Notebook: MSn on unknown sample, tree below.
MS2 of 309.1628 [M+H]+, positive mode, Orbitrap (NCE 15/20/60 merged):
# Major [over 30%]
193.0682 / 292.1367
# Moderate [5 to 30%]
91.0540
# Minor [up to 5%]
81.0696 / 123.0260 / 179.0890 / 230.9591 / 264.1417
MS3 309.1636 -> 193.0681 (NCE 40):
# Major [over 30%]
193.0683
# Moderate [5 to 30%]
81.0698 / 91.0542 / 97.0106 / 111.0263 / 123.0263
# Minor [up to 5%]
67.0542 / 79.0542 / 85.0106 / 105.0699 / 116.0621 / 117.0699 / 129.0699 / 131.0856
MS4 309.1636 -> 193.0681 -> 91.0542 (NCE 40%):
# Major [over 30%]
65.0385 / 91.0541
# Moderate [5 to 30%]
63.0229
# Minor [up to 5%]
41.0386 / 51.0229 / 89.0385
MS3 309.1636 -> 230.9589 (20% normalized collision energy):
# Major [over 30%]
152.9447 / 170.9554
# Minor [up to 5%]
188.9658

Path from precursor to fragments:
C16H25N2O2S+ -(C5H12N2O)-> C11H13OS+
formula	C16H24N2O2S
smiles	CC(C)N(CC(N)=O)C(=O)c1csc(C2CCCCC2)c1
